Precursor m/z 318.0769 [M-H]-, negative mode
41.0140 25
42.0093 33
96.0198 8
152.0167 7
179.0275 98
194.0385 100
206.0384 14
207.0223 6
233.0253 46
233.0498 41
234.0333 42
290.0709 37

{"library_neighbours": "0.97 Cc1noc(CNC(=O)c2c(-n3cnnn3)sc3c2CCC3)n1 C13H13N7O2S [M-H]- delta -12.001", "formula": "C12H13N7O2S", "fragments": "234.0333 C10H8N3O2S-; 206.0384 C9H8N3OS-; 152.0167 C7H6NOS-; 96.0198 C3H2N3O-; 41.0140 CHN2-", "smiles": "Cc1noc(CNC(=O)c2c(-n3cnnn3)sc(C)c2C)n1", "instrument": "Orbitrap ID-X", "collision_energy": "20% (normalized)"}
